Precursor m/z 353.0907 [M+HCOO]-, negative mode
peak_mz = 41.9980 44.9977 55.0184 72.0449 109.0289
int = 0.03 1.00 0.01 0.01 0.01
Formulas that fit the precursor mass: C15H17ClN2O3 (-0.9 ppm), C9H20F3N2O2PS (-3.3 ppm), C10H20ClF3N2OS (-3.9 ppm), C15H20Cl2F2 (+4.8 ppm); 27 CHNOPSFCl formulas within 5 ppm
Provide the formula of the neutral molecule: C15H17ClN2O3
Which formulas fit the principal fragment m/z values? 41.9980 CNO-
Inferred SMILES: O=C(NCCC(O)c1ccco1)NCc1ccc(Cl)cc1
MS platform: Orbitrap ID-X
Which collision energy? NCE 60
